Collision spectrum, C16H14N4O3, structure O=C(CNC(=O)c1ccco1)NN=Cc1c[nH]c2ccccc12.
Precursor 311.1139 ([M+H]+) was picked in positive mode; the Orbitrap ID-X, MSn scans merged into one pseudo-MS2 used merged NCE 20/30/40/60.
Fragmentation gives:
(89.0384, 24)
(95.0126, 77) <C5H3O2+>
(116.0493, 25) <C8H6N+>
(118.0650, 18) <C8H8N+>
(124.0390, 28) <C6H6NO2+>
(143.0602, 47) <C9H7N2+>
(145.0759, 19) <C9H9N2+>
(160.0868, 100) <C9H10N3+>
